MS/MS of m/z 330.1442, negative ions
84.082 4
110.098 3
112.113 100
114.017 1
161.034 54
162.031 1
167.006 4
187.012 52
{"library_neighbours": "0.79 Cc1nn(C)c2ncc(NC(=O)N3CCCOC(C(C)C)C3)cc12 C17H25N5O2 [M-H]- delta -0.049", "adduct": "[M-H]-", "formula": "C15H20F3N3O2", "groups": "urea, pyridine, trifluoromethyl", "smiles": "CC(C)C1CN(C(=O)Nc2cc(C(F)(F)F)ccn2)CCCO1", "instrument": "Bruker timsTOF Pro 2", "collision_energy": "40 eV", "ccs": "177.0"}
